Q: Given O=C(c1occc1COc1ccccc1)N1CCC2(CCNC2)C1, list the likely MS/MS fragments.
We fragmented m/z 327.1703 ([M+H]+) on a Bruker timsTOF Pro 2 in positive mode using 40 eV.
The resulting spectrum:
[94.066|0.12;95.050|0.20;96.081|0.19;108.081|0.06;109.029|1.00;110.097|0.07;123.092|0.05;136.040|0.14;178.087|0.02;190.086|0.04;204.103|0.05;233.129|0.37]
CCS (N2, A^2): 175.5
